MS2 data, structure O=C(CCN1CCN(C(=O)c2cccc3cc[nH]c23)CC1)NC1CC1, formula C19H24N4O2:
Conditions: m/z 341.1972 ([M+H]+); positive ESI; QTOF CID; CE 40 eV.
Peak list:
{99.0920, 4}
{116.0497, 9}
{144.0448, 100}
{242.1294, 11}
Ion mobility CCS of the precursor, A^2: 191.3
